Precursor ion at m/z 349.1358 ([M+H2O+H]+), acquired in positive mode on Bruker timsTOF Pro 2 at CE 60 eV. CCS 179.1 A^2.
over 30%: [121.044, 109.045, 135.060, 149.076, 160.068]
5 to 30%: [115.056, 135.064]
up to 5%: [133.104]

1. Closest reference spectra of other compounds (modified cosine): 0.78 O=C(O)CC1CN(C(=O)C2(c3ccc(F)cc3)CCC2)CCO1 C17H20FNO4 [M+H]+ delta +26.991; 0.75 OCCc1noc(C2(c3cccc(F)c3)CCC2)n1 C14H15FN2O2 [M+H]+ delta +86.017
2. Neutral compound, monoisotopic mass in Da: 330.1180
3. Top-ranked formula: C18H16F2N2O2
4. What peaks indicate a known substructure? 109.045 = fluorobenzyl
5. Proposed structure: NC(=O)c1cc(NC(=O)C2(c3cccc(F)c3)CCC2)ccc1F
